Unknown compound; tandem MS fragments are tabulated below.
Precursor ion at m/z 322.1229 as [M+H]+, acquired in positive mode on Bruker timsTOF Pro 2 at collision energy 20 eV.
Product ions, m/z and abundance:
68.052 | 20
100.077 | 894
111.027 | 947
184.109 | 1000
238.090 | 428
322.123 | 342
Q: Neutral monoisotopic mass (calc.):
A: 321.1147
Q: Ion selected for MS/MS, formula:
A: C15H20N3O3S+
Q: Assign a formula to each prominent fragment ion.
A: 184.109 C8H14N3O2+; 111.027 C6H7S+; 100.077 C5H10NO+
Q: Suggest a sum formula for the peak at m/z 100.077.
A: C5H10NO+
Q: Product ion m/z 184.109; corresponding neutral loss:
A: C7H6OS
Q: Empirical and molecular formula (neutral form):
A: C15H19N3O3S
Q: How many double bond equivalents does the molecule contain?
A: 8
Q: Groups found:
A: amide, methoxy, pyrrolidine, thiophene
Q: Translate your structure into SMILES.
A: c1sccc1C(C)C(=O)N1CC(OC)CC1c1nc(C)no1
Q: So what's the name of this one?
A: 1-[(2R,4S)-4-methoxy-2-(3-methyl-1,2,4-oxadiazol-5-yl)pyrrolidin-1-yl]-2-(thiophen-3-yl)propan-1-one
